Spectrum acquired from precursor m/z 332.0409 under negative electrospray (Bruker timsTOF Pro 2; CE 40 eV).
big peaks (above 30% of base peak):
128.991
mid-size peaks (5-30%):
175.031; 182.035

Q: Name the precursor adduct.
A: [M-H]-
Q: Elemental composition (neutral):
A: C16H10ClF2N3O
Q: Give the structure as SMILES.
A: O=C(Nc1cnn(-c2ccccc2F)c1)c1cc(Cl)ccc1F
